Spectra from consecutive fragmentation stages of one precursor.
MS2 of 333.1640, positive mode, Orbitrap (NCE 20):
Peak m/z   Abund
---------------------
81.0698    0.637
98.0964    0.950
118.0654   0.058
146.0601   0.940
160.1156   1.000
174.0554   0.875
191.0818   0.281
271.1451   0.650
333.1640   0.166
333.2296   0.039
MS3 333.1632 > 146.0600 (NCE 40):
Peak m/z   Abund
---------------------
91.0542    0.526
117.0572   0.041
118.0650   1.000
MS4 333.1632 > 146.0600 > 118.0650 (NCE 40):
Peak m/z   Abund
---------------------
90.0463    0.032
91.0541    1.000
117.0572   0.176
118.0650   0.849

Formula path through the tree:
C18H25N2O2S+ -(C9H17NOS)-> C9H8NO+ -(CO)-> C8H8N+
Adduct: [M+H]+
Formula: C18H24N2O2S
Smiles: O=C1Cc2ccccc2N1CC(=O)N1CCCCC(SCC)C1
